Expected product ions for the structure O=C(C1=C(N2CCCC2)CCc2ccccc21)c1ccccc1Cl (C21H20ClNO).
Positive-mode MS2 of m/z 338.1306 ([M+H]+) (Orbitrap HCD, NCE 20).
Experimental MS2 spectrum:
strong (>30%): 199.136 338.130
medium (5-30%): 86.060 138.994 253.078
weak (<5%): 98.096 125.015 198.128 213.115
